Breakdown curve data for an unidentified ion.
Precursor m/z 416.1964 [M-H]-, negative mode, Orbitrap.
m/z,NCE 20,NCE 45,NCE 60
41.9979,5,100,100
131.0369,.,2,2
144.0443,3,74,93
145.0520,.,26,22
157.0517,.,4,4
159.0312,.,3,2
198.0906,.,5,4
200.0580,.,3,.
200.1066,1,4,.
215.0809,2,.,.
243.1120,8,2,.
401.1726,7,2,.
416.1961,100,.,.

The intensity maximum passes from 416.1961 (C25H26N3O3-) at low energy to 41.9979 (CNO-) at high energy.
1. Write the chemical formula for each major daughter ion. 145.0520 C9H7NO-; 144.0443 C9H6NO-; 41.9979 CNO-
2. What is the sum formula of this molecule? C25H27N3O3
3. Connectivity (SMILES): c1(CCNC(=O)c2cn(CC(C)C)c(=O)c3ccccc23)c[nH]c2ccc(OC)cc12
